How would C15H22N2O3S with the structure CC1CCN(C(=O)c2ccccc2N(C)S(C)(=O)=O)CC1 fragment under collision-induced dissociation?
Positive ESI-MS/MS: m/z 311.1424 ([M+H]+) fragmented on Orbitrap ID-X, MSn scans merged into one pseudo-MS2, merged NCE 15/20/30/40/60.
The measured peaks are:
+++ [above 30% of base peak]: 311.142 134.060 212.038 232.157 98.096
++ [5-30%]: 106.065 104.049 116.049 231.149 105.057 100.112 91.054
